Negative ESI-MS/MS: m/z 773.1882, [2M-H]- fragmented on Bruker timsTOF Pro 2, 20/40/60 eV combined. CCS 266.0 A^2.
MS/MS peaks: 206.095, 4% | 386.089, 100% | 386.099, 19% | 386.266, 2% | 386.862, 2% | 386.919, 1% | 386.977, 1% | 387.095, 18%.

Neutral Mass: 387.0961
Formula: C17H17ClF3N3O2
Fragments: 386.089 C17H16ClF3N3O2-
